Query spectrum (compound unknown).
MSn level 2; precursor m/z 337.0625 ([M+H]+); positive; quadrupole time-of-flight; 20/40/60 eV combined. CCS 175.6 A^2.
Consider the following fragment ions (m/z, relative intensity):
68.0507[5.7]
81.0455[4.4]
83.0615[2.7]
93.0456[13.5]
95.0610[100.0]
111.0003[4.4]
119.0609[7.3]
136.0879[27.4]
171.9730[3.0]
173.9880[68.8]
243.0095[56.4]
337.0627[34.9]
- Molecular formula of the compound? C15H14Cl2N4O
- Annotation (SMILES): O=C1C(NCc2cncnc2)CCN1c1ccc(Cl)cc1Cl
